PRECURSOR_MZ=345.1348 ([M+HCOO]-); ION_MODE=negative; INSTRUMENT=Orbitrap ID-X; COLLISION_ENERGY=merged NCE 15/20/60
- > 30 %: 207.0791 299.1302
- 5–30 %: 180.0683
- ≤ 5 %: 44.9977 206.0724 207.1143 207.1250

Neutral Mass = 300.1375
Precursor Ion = C20H17N4O2-
Fragments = 207.0791 C13H9N3-
Formula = C19H16N4
Rdbe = 14
Groups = aniline nitrogen; benzene ring; pyridine; imidazole
Smiles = c1cncc(CNc2cccc(-c3nc4ccccc4[nH]3)c2)c1
Name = 3-(1H-benzimidazol-2-yl)-N-(3-pyridinylmethyl)aniline
